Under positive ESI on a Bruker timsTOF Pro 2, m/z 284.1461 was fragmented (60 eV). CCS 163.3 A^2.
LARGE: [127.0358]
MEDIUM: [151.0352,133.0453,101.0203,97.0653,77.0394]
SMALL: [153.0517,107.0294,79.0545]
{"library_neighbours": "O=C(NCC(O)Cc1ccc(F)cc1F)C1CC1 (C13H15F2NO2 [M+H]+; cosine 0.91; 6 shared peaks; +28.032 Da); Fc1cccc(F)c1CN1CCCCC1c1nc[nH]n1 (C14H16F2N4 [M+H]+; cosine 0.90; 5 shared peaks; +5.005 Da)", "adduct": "[M+H]+", "candidate_formulas": "C15H19F2NO2 (+1.5 ppm), C12H20F3NO3 (-2.5 ppm), C12H26ClNO2S (+5.5 ppm), C18H18FNO (+5.6 ppm), C11H26NO3PS (+6.1 ppm); 17 CHNOPSFCl formulas within 10 ppm", "formula": "C15H19F2NO2", "groups": "amide, alcohol, benzene ring, aryl fluoride", "smiles": "CC1(C)CC1C(=O)NCC(O)Cc1ccc(F)cc1F", "name": "(1S)-N-[3-(2,4-difluorophenyl)-2-hydroxypropyl]-2,2-dimethylcyclopropane-1-carboxamide"}
